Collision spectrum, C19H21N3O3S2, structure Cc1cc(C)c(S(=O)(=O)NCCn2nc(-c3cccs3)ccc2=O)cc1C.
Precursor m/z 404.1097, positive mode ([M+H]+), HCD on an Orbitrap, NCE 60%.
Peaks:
119.085 100 C9H11+
205.043 87 C10H9N2OS+
91.054 61
204.059 48 C10H10N3S+
117.070 19 C9H9+
147.091 17
139.057 13 C8H11S+
137.096 13
106.077 12 C8H10+
191.027 12 C9H7N2OS+
136.021 11 C7H6NS+
105.069 11 C8H9+
164.016 11 C8H6NOS+
179.027 11 C8H7N2OS+
172.063 7
177.048 7 C9H9N2S+
